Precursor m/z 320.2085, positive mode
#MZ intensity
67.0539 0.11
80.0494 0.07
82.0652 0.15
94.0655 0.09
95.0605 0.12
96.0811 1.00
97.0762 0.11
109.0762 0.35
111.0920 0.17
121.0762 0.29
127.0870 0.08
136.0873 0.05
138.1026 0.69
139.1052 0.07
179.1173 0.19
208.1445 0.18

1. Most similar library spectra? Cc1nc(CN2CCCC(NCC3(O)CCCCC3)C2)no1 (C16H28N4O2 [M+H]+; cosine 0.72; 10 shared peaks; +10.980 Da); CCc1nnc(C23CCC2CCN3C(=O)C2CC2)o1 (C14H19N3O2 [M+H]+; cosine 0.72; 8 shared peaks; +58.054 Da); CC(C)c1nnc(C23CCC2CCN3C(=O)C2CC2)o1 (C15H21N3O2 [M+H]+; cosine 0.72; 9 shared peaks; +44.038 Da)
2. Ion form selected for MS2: [M+H]+
3. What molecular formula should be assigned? C16H25N5O2
4. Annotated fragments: 208.1445 C11H18N3O+, 179.1173 C10H15N2O+, 138.1026 C7H12N3+, 121.0762 C7H9N2+, 111.0920 C6H11N2+, 109.0762 C6H9N2+, 96.0811 C6H10N+, 82.0652 C5H8N+
5. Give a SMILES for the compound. CC(C)c1nc(CNC2(c3noc(C(C)C)n3)CCCC2)no1
6. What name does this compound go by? 1-[5-(propan-2-yl)-1,2,4-oxadiazol-3-yl]-N-{[5-(propan-2-yl)-1,2,4-oxadiazol-3-yl]methyl}cyclopentan-1-amine
7. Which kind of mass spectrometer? Bruker timsTOF Pro 2
8. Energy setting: 40 eV
9. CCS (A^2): 183.7
